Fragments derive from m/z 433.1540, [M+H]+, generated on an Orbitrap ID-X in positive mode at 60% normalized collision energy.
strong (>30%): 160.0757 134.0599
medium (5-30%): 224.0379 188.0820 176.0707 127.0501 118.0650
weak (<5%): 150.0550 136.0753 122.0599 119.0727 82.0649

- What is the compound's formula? C20H24N4O5S
- What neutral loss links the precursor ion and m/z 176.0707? C10H15N3O3S
- Moieties: amide, methoxy, sulfonamide, benzene ring, piperidine, pyrimidine
- Give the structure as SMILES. COc1cnc(OC2CCN(S(=O)(=O)c3ccc4c(c3)CCN4C(C)=O)CC2)nc1
